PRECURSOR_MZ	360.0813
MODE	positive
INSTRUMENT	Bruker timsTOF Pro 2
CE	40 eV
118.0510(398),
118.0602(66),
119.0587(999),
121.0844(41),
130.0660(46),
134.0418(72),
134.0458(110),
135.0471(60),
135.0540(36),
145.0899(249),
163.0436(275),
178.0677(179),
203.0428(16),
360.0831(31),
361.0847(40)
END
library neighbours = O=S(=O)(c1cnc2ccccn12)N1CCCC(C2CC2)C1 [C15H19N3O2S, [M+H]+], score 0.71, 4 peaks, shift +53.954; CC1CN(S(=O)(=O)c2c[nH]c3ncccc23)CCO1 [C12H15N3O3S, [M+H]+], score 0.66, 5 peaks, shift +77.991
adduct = [M+Na]+
neutral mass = 337.0919
formula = C15H19N3O2S2
fragments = 178.0677 C10H12NS+; 163.0436 C7H10NNaS+; 145.0899 C10H11N+; 119.0587 C5H8N2Na+; 118.0510 C5H7N2Na+
rdbe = 8
smiles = CC1C(C)Sc2ccccc2N1S(=O)(=O)c1cn(C)c(C)n1
name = 4-[(1,2-dimethyl-1H-imidazol-4-yl)sulfonyl]-2,3-dimethyl-3,4-dihydro-2H-1,4-benzothiazine
